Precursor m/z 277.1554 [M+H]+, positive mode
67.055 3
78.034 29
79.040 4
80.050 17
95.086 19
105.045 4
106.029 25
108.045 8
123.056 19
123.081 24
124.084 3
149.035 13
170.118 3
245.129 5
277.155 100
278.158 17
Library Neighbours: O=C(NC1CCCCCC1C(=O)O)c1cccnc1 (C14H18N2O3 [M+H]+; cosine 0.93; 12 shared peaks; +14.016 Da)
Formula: C15H20N2O3
Fragments: 123.081 C8H11O+; 123.056 C6H7N2O+; 106.029 C6H4NO+; 95.086 C7H11+; 78.034 C5H4N+
Groups: ester, amide, methoxy, pyridine
Smiles: O=C(OC)C1CCCCCC1NC(=O)c1cccnc1
Name: methyl 2-(pyridine-3-amido)cycloheptane-1-carboxylate
Instrument: Bruker timsTOF Pro 2
Collision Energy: 20/40/60 eV combined
Ccs: 172.7
